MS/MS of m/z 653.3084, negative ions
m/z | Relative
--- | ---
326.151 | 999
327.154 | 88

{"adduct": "[2M-H]-", "formula": "C18H21N3O3", "instrument": "Bruker timsTOF Pro 2", "collision_energy": "20 eV", "ccs": "251.4"}
